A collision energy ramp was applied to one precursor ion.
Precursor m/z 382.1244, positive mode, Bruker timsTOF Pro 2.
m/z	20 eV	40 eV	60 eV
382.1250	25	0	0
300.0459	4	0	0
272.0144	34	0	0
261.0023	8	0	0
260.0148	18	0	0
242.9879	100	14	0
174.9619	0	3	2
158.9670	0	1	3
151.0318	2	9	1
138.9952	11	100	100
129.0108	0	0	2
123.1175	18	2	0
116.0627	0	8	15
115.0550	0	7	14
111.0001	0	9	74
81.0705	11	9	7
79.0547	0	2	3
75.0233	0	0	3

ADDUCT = [M+H]+
FORMULA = C19H24ClNO3S
NAME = 1-(4-chlorobenzenesulfonyl)-N-[(1R,2S)-2-cyclohexylcyclopropyl]cyclopropane-1-carboxamide
SMILES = O=C(NC1CC1C1CCCCC1)C1(S(=O)(=O)c2ccc(Cl)cc2)CC1
